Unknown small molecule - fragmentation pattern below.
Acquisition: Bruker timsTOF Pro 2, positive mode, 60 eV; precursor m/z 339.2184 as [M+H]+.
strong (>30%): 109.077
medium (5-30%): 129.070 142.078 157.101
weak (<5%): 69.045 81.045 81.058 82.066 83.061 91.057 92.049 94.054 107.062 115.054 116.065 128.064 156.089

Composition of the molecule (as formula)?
C20H26N4O
Which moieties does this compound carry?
urea, benzene ring, pyrazole
Enter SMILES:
CC(c1cnn(C)c1)N(C)C(=O)NC1CC2CCCc3cccc1c32
